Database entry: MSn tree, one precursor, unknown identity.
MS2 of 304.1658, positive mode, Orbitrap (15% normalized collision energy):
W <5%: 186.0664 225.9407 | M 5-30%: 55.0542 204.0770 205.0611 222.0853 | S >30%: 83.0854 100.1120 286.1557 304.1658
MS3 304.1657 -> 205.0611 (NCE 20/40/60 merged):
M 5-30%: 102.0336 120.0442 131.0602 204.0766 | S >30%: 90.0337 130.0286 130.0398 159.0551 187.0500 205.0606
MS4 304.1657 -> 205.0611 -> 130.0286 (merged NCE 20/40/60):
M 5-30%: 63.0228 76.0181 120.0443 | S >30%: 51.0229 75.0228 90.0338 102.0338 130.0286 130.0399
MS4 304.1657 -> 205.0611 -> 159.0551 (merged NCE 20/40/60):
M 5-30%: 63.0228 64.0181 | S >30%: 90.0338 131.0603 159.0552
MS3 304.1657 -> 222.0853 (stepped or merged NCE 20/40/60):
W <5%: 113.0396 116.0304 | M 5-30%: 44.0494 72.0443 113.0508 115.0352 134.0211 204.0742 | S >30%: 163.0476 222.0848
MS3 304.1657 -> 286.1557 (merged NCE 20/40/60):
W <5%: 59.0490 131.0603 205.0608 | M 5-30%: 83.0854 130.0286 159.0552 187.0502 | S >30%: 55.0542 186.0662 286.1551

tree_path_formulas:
C16H22N3O3+ -(H2O)-> C16H20N3O2+
1. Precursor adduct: [M+H]+
2. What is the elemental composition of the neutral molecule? C16H21N3O3
3. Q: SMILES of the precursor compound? CC(CC)C(CO)NC(=O)c1nn(C)c(=O)c2ccccc12
